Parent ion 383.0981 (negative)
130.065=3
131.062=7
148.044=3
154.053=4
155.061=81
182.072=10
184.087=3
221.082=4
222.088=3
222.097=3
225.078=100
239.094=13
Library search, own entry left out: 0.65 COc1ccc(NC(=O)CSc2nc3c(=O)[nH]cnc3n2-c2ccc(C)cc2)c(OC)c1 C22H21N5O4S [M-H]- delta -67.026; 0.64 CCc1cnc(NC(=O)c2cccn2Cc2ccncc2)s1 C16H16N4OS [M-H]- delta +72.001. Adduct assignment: [M+HCOO]-. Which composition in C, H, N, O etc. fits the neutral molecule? C15H13F3N4O2. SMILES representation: Cc1ccccc1-n1ncc2c(=O)n(CC(O)C(F)(F)F)cnc21. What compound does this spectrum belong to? 1-(2-methylphenyl)-5-(3,3,3-trifluoro-2-hydroxypropyl)-1H,4H,5H-pyrazolo[3,4-d]pyrimidin-4-one. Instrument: Bruker timsTOF Pro 2. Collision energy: 60 eV. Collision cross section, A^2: 183.9.
